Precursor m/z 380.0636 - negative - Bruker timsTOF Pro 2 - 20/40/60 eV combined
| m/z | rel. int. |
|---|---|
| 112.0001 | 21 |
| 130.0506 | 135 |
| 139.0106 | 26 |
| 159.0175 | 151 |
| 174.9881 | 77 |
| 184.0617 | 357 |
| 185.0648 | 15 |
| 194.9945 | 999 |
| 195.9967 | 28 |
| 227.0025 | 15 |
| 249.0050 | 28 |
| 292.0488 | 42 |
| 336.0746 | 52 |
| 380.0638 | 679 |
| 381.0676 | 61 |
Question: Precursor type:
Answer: [M-H]-
Question: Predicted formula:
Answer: C14H15ClF3N3O4
Question: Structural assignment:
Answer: O=C(O)C1CN(C(=O)CCNc2ncc(C(F)(F)F)cc2Cl)CCO1
Question: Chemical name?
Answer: 4-(3-{[3-chloro-5-(trifluoromethyl)pyridin-2-yl]amino}propanoyl)morpholine-2-carboxylic acid
